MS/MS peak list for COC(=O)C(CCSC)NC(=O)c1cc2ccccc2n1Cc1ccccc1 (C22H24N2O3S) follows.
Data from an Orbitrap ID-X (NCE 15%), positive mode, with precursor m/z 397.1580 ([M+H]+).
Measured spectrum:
big peaks (>30%)	234.0912
mid-size peaks (5-30%)	162.0584 / 208.1122 / 259.1076
